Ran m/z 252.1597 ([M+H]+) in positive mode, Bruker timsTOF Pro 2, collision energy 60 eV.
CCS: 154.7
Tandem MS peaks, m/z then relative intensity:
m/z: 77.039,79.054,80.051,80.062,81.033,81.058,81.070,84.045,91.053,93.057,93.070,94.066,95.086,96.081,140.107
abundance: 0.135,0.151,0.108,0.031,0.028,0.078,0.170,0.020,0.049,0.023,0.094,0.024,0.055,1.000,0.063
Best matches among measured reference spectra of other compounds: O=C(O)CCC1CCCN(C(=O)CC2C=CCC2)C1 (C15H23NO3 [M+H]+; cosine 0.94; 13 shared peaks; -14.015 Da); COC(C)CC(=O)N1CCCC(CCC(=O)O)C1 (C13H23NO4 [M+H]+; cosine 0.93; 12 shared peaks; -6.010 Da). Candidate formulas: C14H21NO3 (+1.1 ppm), C8H22N5O2P (+5.2 ppm), C12H18FN5 (-8.8 ppm); 8 CHNOPSFCl formulas within 10 ppm. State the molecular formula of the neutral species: C14H21NO3. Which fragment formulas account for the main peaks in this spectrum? 96.081 C6H10N+, 81.070 C6H9+, 79.054 C6H7+. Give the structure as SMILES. C(CC1CCCN(C(=O)C2CC=CC2)C1)C(=O)O.
